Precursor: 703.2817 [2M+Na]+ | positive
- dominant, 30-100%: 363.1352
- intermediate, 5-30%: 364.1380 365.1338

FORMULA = C16H24N2O4S
INSTRUMENT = Bruker timsTOF Pro 2
COLLISION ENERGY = 40 eV
CCS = 250.3
